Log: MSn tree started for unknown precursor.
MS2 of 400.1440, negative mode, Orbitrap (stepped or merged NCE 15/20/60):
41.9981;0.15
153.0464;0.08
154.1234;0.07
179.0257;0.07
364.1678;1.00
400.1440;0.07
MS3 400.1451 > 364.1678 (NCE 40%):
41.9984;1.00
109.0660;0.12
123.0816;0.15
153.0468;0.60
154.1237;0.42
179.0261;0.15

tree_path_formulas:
C18H24ClFN3O4- -(ClH)-> C18H23FN3O4-
{"adduct": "[M+Cl]-", "formula": "C18H24FN3O4", "smiles": "NC(=O)c1cc(NC(=O)N2CCOCC2C2CCCCC2O)ccc1F"}
